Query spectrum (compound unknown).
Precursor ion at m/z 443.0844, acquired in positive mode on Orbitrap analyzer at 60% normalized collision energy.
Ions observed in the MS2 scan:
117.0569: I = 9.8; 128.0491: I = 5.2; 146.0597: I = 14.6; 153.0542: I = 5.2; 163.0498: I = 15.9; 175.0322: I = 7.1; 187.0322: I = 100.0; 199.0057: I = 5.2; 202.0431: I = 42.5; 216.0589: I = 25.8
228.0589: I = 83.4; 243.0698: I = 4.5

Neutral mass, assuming [M+H]+: 443.0844 - 1.0073 = 442.0771 Da.
Taking C20H18N4O4S2 from the 178 candidates at 5 ppm (+0.4 ppm error, RDBE 14).
Interpretation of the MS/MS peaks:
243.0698 C12H11N4S+, loss of C8H8O4S
228.0589 C12H10N3S+, loss of C8H9NO4S
216.0589 C11H10N3S+, loss of C9H9NO4S
202.0431 C10H8N3S+, loss of C10H11NO4S
199.0057 C8H7O4S+, loss of C12H12N4S
Cleaved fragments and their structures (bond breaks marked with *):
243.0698 *NCc1c(-c2ccccc2)nc2sc(C)nn12
228.0589 *Cc1c(-c2ccccc2)nc2sc(C)nn12
216.0589 *c1c(-c2ccccc2)nc2sc(C)nn12
202.0431 *c1nn2c(*)c(-c3ccccc3)nc2s1
Pretty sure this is N-({2-METHYL-6-PHENYLIMIDAZO[2,1-B][1,3,4]THIADIAZOL-5-YL}METHYL)-2,3-DIHYDRO-1,4-BENZODIOXINE-6-SULFONAMIDE, C20H18N4O4S2, SMILES Cc1nn2c(CNS(=O)(=O)c3ccc4c(c3)OCCO4)c(-c3ccccc3)nc2s1.
